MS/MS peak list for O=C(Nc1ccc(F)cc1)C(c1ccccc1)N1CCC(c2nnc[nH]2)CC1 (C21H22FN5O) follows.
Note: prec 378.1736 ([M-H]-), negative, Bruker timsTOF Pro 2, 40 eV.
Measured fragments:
149.0829; I=3 | 239.1307; I=12 | 241.1463; I=100
Collision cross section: 188.6
